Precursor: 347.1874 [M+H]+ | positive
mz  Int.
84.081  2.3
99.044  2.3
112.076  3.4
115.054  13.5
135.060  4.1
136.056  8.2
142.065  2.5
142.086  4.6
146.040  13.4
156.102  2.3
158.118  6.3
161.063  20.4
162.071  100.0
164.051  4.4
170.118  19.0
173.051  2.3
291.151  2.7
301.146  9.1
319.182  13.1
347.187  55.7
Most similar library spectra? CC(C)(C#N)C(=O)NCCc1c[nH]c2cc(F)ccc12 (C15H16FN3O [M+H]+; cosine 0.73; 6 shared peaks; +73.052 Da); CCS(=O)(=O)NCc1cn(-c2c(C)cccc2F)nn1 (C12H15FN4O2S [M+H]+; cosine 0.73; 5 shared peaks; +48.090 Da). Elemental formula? C18H23FN4O2. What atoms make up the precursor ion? C18H24FN4O2+. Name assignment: ETHYL 1-{[1-(4-FLUOROPHENYL)-5-METHYL-1H-1,2,3-TRIAZOL-4-YL]METHYL}PIPERIDINE-4-CARBOXYLATE. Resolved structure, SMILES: CCOC(=O)C1CCN(Cc2nnn(-c3ccc(F)cc3)c2C)CC1. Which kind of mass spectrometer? Orbitrap ID-X. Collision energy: merged NCE 20/30/60.
